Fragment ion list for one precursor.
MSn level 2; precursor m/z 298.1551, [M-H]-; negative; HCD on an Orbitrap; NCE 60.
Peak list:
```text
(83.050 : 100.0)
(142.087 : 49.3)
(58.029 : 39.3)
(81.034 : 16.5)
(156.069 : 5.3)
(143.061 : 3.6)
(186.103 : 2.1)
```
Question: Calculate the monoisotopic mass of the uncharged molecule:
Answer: 299.1634
Question: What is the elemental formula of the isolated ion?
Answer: C17H20N3O2-
Question: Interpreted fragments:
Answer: 142.087 C7H12NO2-; 83.050 C5H7O-; 58.029 C2H4NO-
Question: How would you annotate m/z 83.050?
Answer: C5H7O-
Question: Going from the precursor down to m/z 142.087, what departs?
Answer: C10H8N2
Question: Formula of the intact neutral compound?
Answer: C17H21N3O2
Question: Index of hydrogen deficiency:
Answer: 9
Question: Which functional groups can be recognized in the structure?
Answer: amide; alcohol; benzene ring; pyrazole
Question: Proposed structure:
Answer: C1CCCC1(O)C(=O)N(C)Cc1cc(-c2ccccc2)n[nH]1
